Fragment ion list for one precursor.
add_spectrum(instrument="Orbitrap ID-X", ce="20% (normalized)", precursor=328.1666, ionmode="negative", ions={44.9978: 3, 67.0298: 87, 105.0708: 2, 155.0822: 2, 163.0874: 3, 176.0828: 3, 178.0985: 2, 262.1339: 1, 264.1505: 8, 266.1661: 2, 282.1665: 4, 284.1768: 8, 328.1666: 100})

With [M-H]- as the ion type, we get M = 328.1666 + 1.0073 = 329.1739.
Formula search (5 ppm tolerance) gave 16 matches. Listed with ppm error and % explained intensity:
C18H23N3O3 -0.2 ppm, 95%
C9H25FN7O3P -0.5 ppm, 89%
C12H24N7O2P +2.9 ppm, 88%
C15H24FN3O4 -3.7 ppm, 97%
Tie-break: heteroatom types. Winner C18H23N3O3 (-0.2 ppm, RDBE 9); runner-up C15H24FN3O4 needs more element kinds.
Fragment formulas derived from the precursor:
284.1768 C17H22N3O-, loss of carbon dioxide (CO2)
264.1505 C17H18N3-, loss of CH4O3
176.0828 C9H10N3O-, loss of C9H12O2
163.0874 C9H11N2O-, loss of C9H11NO2
67.0298 C3H3N2-, loss of C15H19NO3
44.9978 CHO2-, loss of C17H21N3O
Annotation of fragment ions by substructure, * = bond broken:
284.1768 *c1cnn(CC2CC(O)C(NCc3ccccc3C)C2)c1
264.1505 *c1cnn(CC2CC(*)C(NCc3ccccc3C)C2)c1
176.0828 *NC1CC(Cn2cc(*)cn2)CC1O
163.0874 *c1cnn(CC2CC(*)C(O)C2)c1
Candidate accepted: Cc1ccccc1CNC1CC(Cn2cc(C(=O)O)cn2)CC1O, C18H23N3O3.
